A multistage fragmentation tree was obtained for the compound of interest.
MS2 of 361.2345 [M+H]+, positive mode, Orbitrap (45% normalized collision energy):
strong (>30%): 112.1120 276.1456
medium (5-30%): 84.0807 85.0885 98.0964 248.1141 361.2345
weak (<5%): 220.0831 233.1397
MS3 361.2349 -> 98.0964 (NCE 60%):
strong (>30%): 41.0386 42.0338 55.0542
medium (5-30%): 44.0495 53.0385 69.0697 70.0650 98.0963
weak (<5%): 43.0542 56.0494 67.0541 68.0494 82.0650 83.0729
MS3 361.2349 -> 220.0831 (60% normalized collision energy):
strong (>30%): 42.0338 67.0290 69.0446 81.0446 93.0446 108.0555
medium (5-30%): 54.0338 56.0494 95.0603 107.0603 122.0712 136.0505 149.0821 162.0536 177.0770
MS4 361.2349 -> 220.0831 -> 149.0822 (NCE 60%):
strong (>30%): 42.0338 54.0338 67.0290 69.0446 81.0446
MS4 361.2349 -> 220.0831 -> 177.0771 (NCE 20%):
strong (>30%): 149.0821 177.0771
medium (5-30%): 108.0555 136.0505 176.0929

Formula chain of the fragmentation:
C18H29N6O2+ -(C12H17N5O2)-> C6H12N+
C18H29N6O2+ -(C9H19N)-> C9H10N5O2+ -(C2HNO2)-> C7H9N4+
C18H29N6O2+ -(C9H19N)-> C9H10N5O2+ -(CHNO)-> C8H9N4O+
1. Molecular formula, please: C18H28N6O2
2. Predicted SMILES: Cn1c(=O)[nH]c(=O)c2c1nc(N1CCCCC1)n2CCN1CCCCC1
